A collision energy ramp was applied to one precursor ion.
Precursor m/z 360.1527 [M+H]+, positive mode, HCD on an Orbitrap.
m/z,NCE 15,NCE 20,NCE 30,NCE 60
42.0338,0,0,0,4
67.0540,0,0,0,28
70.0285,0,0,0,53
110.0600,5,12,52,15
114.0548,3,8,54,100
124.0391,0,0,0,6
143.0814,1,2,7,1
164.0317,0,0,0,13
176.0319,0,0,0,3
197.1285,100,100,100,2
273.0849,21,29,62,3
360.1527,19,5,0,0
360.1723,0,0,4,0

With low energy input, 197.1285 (C10H17N2O2+) is the prominent product ion; with high energy input, 114.0548 (C5H8NO2+) is.
Question: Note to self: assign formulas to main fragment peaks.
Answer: 273.0849 C12H12F3N2O2+, 197.1285 C10H17N2O2+, 164.0317 C6H5F3NO+, 114.0548 C5H8NO2+, 110.0600 C6H8NO+, 70.0285 C3H4NO+, 67.0540 C5H7+
Question: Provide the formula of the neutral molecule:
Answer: C16H20F3N3O3
Question: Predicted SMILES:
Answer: O=C(N1CCOCC1)N1CCC(COc2cccc(C(F)(F)F)n2)C1
